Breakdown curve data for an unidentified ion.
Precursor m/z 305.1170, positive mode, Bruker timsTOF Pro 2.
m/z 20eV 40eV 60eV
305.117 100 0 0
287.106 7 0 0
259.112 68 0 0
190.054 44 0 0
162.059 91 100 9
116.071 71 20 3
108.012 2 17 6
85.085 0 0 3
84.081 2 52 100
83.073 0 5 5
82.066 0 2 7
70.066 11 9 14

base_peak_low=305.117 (C12H21N2O5S+); base_peak_high=84.081 (C5H10N+)
1. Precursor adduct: [M+H]+
2. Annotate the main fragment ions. 259.112 C11H19N2O3S+; 190.054 C7H12NO3S+; 162.059 C6H12NO2S+; 116.071 C5H10NO2+; 108.012 C2H6NO2S+; 84.081 C5H10N+; 70.066 C4H8N+
3. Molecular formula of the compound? C12H20N2O5S
4. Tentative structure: CS(=O)(=O)N1CCCC(C(=O)N2CCCC2C(=O)O)C1
5. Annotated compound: 1-(1-methanesulfonylpiperidine-3-carbonyl)pyrrolidine-2-carboxylic acid
